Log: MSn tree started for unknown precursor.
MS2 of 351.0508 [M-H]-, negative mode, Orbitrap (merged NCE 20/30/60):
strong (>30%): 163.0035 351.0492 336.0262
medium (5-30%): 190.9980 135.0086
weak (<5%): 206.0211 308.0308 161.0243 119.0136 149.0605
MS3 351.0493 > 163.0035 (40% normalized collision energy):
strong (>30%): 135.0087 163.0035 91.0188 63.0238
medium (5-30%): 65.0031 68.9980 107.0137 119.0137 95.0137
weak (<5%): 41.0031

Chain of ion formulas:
C19H11O7- -(C11H8O3)-> C8H3O4-
1. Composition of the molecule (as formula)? C19H12O7
2. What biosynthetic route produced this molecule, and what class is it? Shikimates and Phenylpropanoids; Coumarins; Simple coumarins
3. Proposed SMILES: COc1cc2cc(Oc3ccc4ccc(=O)oc4c3)c(=O)oc2cc1O
4. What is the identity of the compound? Daphnoretin
5. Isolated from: Wikstroemia indica, Stellera chamaejasme, Securigera varia, Edgeworthia chrysantha and others
